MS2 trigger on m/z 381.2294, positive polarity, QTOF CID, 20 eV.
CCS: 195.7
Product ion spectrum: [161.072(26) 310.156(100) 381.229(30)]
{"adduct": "[M+H]+", "formula": "C22H28N4O2", "precursor_ion": "C22H29N4O2+", "fragments": "310.156 C18H20N3O2+, 161.072 C9H9N2O+", "groups": "amide, methoxy, tertiary amine, benzene ring, pyrrolidine, pyrimidine", "smiles": "COc1ccccc1C(CNC(=O)c1cnc(C)nc1C1CC1)N1CCCC1"}
